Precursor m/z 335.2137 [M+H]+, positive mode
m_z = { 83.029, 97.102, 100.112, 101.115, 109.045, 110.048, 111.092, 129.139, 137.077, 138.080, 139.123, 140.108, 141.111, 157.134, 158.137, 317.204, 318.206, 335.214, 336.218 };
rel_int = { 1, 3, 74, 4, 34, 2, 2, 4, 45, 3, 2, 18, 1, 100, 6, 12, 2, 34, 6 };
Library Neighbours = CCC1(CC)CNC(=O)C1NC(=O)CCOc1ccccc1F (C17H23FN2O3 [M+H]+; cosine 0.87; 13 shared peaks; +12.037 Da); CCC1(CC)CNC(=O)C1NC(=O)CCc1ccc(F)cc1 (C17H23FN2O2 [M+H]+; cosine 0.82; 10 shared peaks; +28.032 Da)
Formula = C19H27FN2O2
Fragments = 157.134 C8H17N2O+, 137.077 C9H10F+, 100.112 C6H14N+
Smiles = CCC1(CC)CNC(=O)C1NC(=O)CC(C)(C)c1ccc(F)cc1
Instrument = Bruker timsTOF Pro 2
Collision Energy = stepped 20/40/60 eV
Ccs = 173.3
